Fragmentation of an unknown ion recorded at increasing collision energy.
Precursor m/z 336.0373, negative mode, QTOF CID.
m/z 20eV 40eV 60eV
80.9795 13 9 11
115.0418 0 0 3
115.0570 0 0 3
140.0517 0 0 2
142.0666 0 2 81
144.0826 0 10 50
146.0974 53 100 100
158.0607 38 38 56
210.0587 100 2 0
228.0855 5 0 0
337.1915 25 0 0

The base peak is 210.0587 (C10H12NO2S-) when the collision energy is low and 146.0974 (C10H12N-) when it is high.
adduct	[M-H]-
formula	C15H15NO4S2
smiles	Cc1ccc2c(c1)CCCN2S(=O)(=O)c1cc(C(=O)O)cs1
name	5-[(6-methyl-1,2,3,4-tetrahydroquinolin-1-yl)sulfonyl]thiophene-3-carboxylic acid
